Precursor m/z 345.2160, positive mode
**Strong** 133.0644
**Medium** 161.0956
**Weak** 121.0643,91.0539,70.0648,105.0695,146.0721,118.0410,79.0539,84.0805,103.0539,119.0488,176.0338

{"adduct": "[M+H]+", "neutral_mass": "344.2100", "candidate_formulas": "C18H30F2N2S (-3.1 ppm), C20H28N2O3 (-3.7 ppm), C11H30FN6O3P (-4.0 ppm); 15 CHNOPSFCl formulas within 5 ppm", "formula": "C20H28N2O3", "fragments": "161.0956 C11H13O+; 133.0644 C9H9O+; 121.0643 C8H9O+", "smiles": "COc1ccc(C2(C(=O)N3CCC(N(C)C(C)=O)CC3)CCC2)cc1", "instrument": "Orbitrap ID-X", "collision_energy": "60% (normalized)"}
